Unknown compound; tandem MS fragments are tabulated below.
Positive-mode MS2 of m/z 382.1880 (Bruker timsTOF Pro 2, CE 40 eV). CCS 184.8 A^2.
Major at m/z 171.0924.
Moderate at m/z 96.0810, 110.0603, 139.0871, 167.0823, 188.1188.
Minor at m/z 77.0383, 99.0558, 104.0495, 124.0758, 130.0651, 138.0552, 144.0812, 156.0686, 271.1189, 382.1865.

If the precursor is [M+H]+, then M = 382.1880 - 1.0073 = 381.1807 Da.
Even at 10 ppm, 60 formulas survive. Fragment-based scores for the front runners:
C20H23N5O3 +1.7 ppm, 100%
C18H28N3O4P -2.7 ppm, 100%
C19H28ClN3O3 -3.1 ppm, 100%
C15H24ClN9O +3.9 ppm, 100%
Equal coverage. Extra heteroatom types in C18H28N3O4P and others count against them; C20H23N5O3 stands (+1.7 ppm, RDBE 12).
Explaining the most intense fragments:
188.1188 C11H14N3+, loss of C9H10N2O3
171.0924 C11H11N2+, loss of C9H13N3O3
167.0823 C8H11N2O2+, loss of C12H13N3O
139.0871 C7H11N2O+, loss of C13H13N3O2
110.0603 C6H8NO+, loss of C14H16N4O2
104.0495 C7H6N+, loss of C13H18N4O3
96.0810 C6H10N+, loss of C14H14N4O3
Portions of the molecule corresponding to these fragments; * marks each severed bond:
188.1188 *NCCc1cnn(-c2ccccc2)c1
171.0924 *CCc1cnn(-c2ccccc2)c1
167.0823 *CN1C(=O)NC(C)(C2CC2)C1=O
ID: C1(C)(C2CC2)NC(=O)N(CC(=O)NCCc2cnn(-c3ccccc3)c2)C1=O  FORMULA: C20H23N5O3
Stereoisomers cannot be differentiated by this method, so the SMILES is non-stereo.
